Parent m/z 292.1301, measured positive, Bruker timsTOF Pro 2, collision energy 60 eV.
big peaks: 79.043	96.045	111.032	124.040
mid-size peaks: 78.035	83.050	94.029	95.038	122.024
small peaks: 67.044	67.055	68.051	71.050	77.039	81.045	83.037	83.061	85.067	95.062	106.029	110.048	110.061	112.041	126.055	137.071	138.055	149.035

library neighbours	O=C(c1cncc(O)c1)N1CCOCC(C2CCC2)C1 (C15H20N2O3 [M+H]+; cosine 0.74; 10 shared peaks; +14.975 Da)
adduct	[M+H]+
formula	C14H17N3O4
precursor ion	C14H18N3O4+
fragments	124.040 C6H6NO2+, 96.045 C5H6NO+, 79.043 C5H5N+
rdbe	8
smiles	COc1ncccc1OCc1nnc(C2CCCOC2)o1
name	2-methoxy-3-{[5-(oxan-3-yl)-1,3,4-oxadiazol-2-yl]methoxy}pyridine
